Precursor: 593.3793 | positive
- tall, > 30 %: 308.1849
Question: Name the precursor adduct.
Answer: [2M+Na]+
Question: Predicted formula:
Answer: C16H23N5
Question: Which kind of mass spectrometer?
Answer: Bruker timsTOF Pro 2
Question: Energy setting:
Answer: 40 eV
Question: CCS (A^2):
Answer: 248.9
